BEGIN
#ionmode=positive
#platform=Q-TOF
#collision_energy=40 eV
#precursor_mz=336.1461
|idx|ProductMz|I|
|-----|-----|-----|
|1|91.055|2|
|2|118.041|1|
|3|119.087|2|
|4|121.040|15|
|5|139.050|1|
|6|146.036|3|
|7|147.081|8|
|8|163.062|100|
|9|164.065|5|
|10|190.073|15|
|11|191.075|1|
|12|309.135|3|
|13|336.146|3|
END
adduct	[M+H]+
formula	C18H17N5O2
smiles	O=C(NC1CCCOc2ccccc21)c1ccnc(-n2cncn2)c1
